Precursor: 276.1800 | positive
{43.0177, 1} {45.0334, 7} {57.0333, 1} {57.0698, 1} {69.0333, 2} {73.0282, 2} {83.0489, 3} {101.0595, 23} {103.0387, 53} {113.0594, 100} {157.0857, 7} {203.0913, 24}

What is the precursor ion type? [M+NH4]+
Which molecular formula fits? C13H22O5
SMILES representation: C#CCOCCOCCOCC(=O)OC(C)(C)C
What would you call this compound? PROPARGYL-PEG2-CH2CO2TBU
Which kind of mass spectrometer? Orbitrap ID-X
Energy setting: NCE 20%
